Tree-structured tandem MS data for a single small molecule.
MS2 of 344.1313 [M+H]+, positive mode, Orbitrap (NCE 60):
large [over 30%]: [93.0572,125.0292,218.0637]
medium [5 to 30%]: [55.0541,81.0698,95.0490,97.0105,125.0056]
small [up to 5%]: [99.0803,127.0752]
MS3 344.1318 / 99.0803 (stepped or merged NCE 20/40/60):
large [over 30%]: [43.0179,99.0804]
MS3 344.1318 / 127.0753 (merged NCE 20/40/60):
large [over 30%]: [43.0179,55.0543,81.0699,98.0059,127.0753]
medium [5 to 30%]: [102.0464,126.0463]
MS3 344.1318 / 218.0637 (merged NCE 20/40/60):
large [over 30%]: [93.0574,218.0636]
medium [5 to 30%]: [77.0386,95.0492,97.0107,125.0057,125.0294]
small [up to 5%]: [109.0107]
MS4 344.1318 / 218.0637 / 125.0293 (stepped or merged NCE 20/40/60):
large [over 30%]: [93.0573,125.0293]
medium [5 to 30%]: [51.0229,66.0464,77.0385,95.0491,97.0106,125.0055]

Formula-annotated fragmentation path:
C19H22NO3S+, minus C13H11NO2S gives C6H11O+
C19H22NO3S+, minus C12H11NOS gives C7H11O2+
C19H22NO3S+, minus C7H10O2 gives C12H12NOS+, minus C6H5O gives C6H7NS+
What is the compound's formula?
C19H21NO3S
Give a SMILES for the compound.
CC1CC(C(=O)N=S(=O)(c2ccccc2)c2ccccc2)CCO1
